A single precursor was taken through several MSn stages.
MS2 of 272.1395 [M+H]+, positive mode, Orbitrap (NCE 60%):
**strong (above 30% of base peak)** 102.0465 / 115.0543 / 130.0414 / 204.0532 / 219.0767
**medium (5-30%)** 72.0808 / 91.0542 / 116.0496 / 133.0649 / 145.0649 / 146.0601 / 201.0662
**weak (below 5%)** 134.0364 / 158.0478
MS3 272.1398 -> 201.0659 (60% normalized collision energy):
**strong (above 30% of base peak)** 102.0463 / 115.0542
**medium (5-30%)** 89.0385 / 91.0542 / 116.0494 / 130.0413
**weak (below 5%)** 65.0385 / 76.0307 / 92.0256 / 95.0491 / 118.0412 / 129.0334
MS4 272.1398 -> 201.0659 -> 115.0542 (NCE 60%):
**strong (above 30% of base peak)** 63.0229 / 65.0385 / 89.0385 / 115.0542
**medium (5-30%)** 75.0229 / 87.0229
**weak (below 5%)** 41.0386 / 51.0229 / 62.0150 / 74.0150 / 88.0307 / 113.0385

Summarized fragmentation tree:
C15H18N3O2+ -(C4H9N)-> C11H9N2O2+
{"formula": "C15H17N3O2", "smiles": "COc1ccccc1-c1cc(C(=O)N2CC(C)C2)[nH]n1"}
